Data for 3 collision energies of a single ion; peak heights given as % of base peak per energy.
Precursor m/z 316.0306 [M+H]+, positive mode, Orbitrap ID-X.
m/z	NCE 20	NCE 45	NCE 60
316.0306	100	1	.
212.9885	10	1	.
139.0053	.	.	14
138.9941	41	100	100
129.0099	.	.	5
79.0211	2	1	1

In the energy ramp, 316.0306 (C15H11ClN3OS+) starts as the base peak and 138.9941 (C7H4ClO+) ends as it.
{"fragments": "138.9941 C7H4ClO+", "formula": "C15H10ClN3OS", "smiles": "O=C(Nc1nc(-c2ccccc2)ns1)c1ccccc1Cl"}
